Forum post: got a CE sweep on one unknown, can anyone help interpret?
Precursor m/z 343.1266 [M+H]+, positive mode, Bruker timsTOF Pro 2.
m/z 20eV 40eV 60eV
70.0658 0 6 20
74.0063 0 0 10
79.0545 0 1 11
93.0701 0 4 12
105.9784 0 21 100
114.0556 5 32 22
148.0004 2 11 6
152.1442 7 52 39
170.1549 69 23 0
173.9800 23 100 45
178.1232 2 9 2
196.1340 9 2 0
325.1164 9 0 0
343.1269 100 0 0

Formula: C14H22N4O2S2
Smiles: C1(C2CCCCC2O)CCCN1C(=O)Nc1nc(SC)ns1
Name: 2-(2-hydroxycyclohexyl)-N-[3-(methylsulfanyl)-1,2,4-thiadiazol-5-yl]pyrrolidine-1-carboxamide
